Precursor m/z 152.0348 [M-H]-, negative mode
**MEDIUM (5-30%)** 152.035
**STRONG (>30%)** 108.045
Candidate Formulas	C5H9F2NS (-2.0 ppm), C7H7NO3 (-3.4 ppm)
Formula	C7H7NO3
Precursor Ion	C7H6NO3-
Fragments	108.045 C6H6NO-
Neutral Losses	CO2 (carbon dioxide) to 108.045
Class	Benzene and substituted derivatives / Benzoic acids and derivatives
Np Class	Amino acids and Peptides / Small peptides / Aminoacids
Smiles	Nc1c(O)cccc1C(=O)O
Name	2-Amino-3-hydroxybenzoic acid
Reported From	Homo sapiens, Streptomyces chartreusis and 1 more
Instrument	Orbitrap ID-X
Collision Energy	NCE 20
